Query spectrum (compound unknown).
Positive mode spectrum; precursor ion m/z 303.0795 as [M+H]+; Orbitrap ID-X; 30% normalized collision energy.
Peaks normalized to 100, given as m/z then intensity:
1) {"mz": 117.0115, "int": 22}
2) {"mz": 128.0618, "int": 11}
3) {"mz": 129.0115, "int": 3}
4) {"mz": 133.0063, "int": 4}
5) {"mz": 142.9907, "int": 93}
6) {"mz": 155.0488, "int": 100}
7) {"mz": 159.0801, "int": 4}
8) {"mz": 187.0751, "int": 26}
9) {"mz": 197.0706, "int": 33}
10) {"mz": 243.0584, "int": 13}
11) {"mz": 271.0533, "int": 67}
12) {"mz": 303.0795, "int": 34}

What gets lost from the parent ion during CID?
CH4O (methanol) to 271.0533
What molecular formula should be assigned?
C15H14N2O3S
Structure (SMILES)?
c1(C2C(C(=O)OC)=C(C)N=C3SCC(=O)N32)ccccc1
